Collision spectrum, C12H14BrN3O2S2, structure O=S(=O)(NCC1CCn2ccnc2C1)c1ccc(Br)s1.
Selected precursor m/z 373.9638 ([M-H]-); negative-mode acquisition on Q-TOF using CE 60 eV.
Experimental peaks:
strong (>30%): 80.9797 [C4HS-] 78.9180 [Br-]
medium (5-30%): 94.9813 79.9712 [C4S-] 80.0370 [C4H4N2-]
weak (<5%): 160.9069 [C4H2BrS-]
